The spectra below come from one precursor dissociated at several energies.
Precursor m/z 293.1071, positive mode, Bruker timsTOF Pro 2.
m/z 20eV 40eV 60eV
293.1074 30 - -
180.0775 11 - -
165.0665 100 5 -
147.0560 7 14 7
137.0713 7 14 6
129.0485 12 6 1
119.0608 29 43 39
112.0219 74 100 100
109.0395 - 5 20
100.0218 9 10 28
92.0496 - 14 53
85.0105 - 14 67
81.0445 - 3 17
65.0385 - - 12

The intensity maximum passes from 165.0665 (C8H9N2O2+) at low energy to 112.0219 (C5H6NS+) at high energy.
Q: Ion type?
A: [M+H]+
Q: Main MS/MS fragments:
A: 180.0775 C8H10N3O2+, 165.0665 C8H9N2O2+, 147.0560 C8H7N2O+, 137.0713 C7H9N2O+, 129.0485 C5H9N2S+, 119.0608 C7H7N2+, 112.0219 C5H6NS+, 109.0395 C5H5N2O+
Q: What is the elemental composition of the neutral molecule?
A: C13H16N4O2S
Q: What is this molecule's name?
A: N-[(4-methyl-1,3-thiazol-5-yl)methyl]-3-(oxolan-3-yl)-1H-pyrazole-4-carboxamide
Q: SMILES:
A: c1(C(=O)NCc2scnc2C)c[nH]nc1C1CCOC1
